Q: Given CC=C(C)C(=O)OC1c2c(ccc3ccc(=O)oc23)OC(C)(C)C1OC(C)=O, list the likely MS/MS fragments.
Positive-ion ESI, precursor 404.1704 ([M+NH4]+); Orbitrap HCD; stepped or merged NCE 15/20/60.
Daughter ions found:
171.0807; I=6
175.0392; I=43
199.0394; I=5
199.0757; I=7
217.0865; I=4
227.0707; I=20
245.0811; I=35
287.0918; I=100
